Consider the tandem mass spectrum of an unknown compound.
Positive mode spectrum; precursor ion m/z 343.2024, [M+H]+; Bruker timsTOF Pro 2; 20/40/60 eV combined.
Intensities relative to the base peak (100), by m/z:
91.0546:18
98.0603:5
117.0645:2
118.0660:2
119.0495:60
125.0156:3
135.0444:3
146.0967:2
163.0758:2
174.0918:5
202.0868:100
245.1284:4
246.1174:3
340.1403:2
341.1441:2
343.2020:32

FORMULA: C20H26N2O3
SMILES: O=C1CCCN1Cc1cccc(C(=O)N2CCOC3CCCCC32)c1
